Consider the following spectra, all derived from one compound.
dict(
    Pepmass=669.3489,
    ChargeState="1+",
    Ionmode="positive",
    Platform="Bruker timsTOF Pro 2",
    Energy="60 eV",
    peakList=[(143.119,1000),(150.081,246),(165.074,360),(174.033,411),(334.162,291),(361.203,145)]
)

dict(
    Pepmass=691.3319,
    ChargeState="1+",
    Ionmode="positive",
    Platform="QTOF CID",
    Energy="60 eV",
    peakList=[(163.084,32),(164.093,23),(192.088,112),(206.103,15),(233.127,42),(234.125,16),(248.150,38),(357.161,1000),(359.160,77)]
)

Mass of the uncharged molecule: 334.1708 from 669.3489 as [2M+H]+, 334.1713 from 691.3319 as [2M+Na]+.
formula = C18H26N2O2S
fragments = from the [2M+H]+ precursor, 165.074 C10H13S+, 143.119 C7H15N2O+
smiles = CC(=O)N1CCCN(C(=O)C(Sc2ccccc2)C(C)C)CC1
